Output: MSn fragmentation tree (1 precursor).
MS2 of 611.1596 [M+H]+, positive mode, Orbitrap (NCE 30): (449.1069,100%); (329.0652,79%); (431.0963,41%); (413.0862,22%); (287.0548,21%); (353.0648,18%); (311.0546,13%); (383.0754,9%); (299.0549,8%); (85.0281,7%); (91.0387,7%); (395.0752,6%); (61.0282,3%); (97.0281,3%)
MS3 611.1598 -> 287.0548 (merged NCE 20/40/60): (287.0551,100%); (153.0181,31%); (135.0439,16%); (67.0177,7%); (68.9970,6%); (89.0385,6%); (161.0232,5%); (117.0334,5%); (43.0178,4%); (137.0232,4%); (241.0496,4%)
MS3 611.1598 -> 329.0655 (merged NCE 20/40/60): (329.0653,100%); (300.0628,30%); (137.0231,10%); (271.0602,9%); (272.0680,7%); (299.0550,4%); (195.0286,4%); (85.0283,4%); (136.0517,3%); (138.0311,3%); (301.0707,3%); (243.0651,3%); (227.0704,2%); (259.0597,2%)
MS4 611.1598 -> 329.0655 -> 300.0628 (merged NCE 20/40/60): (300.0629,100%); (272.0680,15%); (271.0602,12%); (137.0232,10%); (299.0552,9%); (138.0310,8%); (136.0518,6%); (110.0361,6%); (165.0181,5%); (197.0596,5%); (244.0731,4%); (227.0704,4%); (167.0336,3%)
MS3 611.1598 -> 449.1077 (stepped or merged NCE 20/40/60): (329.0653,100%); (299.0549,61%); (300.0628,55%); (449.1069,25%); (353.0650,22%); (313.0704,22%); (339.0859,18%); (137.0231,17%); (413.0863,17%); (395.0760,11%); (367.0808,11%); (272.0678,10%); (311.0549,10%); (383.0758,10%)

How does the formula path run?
C27H31O16+ -(C12H20O10)-> C15H11O6+
C27H31O16+ -(C10H18O9)-> C17H13O7+ -(CHO)-> C16H12O6+
C27H31O16+ -(C6H10O5)-> C21H21O11+
{"formula": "C27H30O16", "class": "Phenylpropanoids and polyketides / Flavonoids", "np_class": "Shikimates and Phenylpropanoids / Flavonoids / Flavones", "name": "2''-O-beta-L-galactopyranosylorientin", "smiles": "O=c1cc(-c2ccc(O)c(O)c2)oc2c(C3OC(CO)C(O)C(O)C3OC3OC(CO)C(O)C(O)C3O)c(O)cc(O)c12"}
